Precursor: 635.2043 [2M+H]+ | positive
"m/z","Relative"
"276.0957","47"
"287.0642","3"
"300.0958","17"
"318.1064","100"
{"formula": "C13H14F3N3O3", "smiles": "C(=O)(c1ncoc1C(F)(F)F)N1C2CCC1CN(C)C(=O)C2", "instrument": "Bruker timsTOF Pro 2", "collision_energy": "40 eV", "ccs": "223.4"}
